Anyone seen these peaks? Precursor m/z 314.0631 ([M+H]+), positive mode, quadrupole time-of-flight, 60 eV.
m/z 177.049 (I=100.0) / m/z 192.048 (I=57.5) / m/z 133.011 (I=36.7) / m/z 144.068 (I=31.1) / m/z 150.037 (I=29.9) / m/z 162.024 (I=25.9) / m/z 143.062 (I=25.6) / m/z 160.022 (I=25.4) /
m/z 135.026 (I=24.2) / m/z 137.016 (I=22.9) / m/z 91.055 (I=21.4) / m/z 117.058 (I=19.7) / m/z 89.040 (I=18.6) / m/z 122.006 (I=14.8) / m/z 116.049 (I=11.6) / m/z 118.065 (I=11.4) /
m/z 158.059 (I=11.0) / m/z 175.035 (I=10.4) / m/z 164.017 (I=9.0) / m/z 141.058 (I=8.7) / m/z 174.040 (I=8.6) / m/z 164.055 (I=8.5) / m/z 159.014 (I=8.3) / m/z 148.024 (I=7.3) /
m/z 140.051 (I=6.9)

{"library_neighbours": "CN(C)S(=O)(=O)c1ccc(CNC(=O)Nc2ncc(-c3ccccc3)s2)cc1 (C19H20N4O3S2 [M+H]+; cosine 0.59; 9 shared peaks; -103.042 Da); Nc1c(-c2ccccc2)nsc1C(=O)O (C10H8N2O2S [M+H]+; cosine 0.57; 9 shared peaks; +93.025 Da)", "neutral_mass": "313.0555", "candidate_formulas": "C12H15N3O3S2 (+1.1 ppm), C9H16NO9P (-1.4 ppm), C9H8FN7O5 (-4.1 ppm); 65 CHNOPSFCl formulas within 10 ppm", "formula": "C12H15N3O3S2", "fragments": "177.049 C9H9N2S+, 137.016 C6H5N2S+", "name": "N-methyl-1-{3-oxo-8-thia-4,6-diazatricyclo[7.4.0.0,2,7]trideca-1(9),2(7),5-trien-5-yl}methanesulfonamide", "smiles": "CNS(=O)(=O)Cc1nc2sc3c(c2c(=O)[nH]1)CCCC3"}
